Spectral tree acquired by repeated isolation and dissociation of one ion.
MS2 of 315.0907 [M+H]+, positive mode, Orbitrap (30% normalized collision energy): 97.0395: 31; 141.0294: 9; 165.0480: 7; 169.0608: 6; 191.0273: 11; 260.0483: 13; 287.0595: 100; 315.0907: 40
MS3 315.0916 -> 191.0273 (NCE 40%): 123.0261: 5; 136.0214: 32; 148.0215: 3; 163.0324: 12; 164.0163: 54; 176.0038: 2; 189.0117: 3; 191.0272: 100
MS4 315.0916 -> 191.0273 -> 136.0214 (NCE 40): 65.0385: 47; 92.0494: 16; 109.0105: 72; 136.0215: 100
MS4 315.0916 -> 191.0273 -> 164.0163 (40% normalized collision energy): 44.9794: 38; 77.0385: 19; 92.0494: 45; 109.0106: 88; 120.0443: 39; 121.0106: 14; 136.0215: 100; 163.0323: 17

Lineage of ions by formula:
C15H15N4O2S+ -(C6H8N2O)-> C9H7N2OS+ -(C2HNO)-> C7H6NS+
C15H15N4O2S+ -(C6H8N2O)-> C9H7N2OS+ -(CHN)-> C8H6NOS+
Proposed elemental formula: C15H14N4O2S. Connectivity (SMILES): CCOc1cc(C(=O)Nc2nc3c(C)cccc3s2)ncn1.
